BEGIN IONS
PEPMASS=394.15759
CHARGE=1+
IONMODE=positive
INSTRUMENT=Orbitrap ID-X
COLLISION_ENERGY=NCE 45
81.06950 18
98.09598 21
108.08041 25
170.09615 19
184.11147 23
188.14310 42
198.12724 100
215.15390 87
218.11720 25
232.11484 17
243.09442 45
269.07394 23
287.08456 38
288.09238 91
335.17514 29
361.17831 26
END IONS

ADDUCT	[M+H]+
CANDIDATE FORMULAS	C20H25FNO4P (-0.5 ppm), C12H27ClF2N5O3P (-1.3 ppm), C22H23N3O2S (-2.0 ppm); 58 CHNOPSFCl formulas within 5 ppm
FORMULA	C22H23N3O2S
FRAGMENTS	335.17514 C21H23N2O2+; 288.09238 C15H16N2O2S+; 287.08456 C15H15N2O2S+; 243.09442 C14H15N2S+; 215.15390 C14H19N2+
SMILES	Cc1cccc(NC2=NC(=S)N(c3cccc(C(=O)O)c3)C23CCCCC3)c1
NAME	3-{4-[(3-methylphenyl)imino]-2-thioxo-1,3-diazaspiro[4.5]dec-1-yl}benzoic acid
